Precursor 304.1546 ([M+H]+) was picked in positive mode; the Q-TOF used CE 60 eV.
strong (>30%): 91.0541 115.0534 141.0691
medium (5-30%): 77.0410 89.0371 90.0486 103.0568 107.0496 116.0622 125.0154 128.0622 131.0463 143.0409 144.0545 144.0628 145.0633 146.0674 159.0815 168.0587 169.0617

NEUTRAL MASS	303.1471
CANDIDATE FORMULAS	C17H21NO4 (+0.9 ppm), C11H22N5O3P (+4.3 ppm), C10H18FN7O3 (+6.0 ppm), C7H23Cl2N9 (+6.5 ppm); 23 CHNOPSFCl formulas within 10 ppm
FORMULA	C17H21NO4
FRAGMENTS	141.0691 C11H9+; 115.0534 C9H7+; 91.0541 C7H7+
RDBE	8
SMILES	CC(C)N(CC(=O)O)C(=O)C1CC12CCOc1ccccc12
NAME	2-(1-{2,3-dihydrospiro[1-benzopyran-4,1'-cyclopropan]-3'-yl}-N-(propan-2-yl)formamido)acetic acid
